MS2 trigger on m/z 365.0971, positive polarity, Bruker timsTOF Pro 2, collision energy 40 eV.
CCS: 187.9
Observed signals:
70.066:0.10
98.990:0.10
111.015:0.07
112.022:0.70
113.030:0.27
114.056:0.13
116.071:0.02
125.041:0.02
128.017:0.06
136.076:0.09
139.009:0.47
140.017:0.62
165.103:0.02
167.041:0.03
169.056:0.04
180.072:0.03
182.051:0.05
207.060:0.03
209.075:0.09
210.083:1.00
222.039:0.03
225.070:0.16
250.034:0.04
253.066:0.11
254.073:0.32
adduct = [M+H]+
formula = C17H17FN2O4S
smiles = O=C(O)C1CCCN1C(=O)c1sc(COc2ccc(F)cc2)nc1C
